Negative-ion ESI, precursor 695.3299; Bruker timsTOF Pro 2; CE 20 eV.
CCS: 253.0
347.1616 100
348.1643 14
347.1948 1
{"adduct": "[2M-H]-", "formula": "C18H24N2O5", "rdbe": "8"}
